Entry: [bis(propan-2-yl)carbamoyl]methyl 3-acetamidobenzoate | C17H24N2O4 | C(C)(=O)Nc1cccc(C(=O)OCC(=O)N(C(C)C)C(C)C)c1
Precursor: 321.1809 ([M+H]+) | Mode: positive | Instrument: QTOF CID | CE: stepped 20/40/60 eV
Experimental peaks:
162.0557 | 999; 134.0605 | 277; 92.0496 | 179; 93.0336 | 52; 65.0389 | 42
106.0654 | 32; 220.0612 | 28; 321.1814 | 23; 79.0543 | 22; 279.1345 | 21
